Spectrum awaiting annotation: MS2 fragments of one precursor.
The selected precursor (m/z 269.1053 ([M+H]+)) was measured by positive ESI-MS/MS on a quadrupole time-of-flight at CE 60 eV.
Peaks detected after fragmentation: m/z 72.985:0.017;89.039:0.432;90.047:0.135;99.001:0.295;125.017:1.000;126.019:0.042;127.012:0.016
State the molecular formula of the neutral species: C13H17ClN2O2. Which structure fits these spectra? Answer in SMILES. NC1CCN(C(=O)COCc2ccccc2Cl)C1.
